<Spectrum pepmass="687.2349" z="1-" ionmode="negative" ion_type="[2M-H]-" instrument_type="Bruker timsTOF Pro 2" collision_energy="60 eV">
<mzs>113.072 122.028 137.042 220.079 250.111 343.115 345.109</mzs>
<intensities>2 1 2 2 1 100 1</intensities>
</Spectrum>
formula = C15H21FN2O4S
smiles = CCS(=O)(=O)N(C)C1CCN(C(=O)c2ccc(O)cc2F)CC1
